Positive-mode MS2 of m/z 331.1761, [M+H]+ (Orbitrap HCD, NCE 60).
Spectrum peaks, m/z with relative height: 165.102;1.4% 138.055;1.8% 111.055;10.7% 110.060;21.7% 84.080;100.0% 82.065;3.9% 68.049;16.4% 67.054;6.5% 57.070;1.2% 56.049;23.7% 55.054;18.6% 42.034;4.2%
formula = C17H22N4O3
smiles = Cc1ccc(OCC2CCN(C(=O)Cc3c(C)noc3C)C2)nn1
